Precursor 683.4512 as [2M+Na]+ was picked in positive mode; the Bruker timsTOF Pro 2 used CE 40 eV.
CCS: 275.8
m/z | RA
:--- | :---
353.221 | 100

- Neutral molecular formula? C20H30N2O2
- Which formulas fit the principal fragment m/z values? 353.221 C20H30N2NaO2+
